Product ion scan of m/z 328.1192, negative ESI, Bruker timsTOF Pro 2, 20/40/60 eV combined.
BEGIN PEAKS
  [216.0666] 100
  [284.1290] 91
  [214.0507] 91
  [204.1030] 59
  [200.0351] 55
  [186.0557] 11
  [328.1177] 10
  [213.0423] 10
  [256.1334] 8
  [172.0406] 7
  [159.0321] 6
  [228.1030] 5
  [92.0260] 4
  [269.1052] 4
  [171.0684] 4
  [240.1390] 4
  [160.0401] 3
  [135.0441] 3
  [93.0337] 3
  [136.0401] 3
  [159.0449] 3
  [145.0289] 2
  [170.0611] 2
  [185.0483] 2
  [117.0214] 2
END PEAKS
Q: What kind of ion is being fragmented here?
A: [M-H]-
Q: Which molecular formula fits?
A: C18H19NO5
Q: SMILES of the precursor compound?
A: O=C(NCc1ccc(C(=O)O)o1)c1cccc(OC2CCCC2)c1
